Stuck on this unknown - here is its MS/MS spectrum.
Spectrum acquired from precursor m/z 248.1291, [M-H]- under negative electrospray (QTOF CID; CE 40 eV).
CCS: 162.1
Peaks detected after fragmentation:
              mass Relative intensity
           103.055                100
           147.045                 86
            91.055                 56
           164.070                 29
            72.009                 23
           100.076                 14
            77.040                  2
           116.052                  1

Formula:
C14H19NO3
Which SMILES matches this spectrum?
CCCCC(=O)NC(Cc1ccccc1)C(=O)O
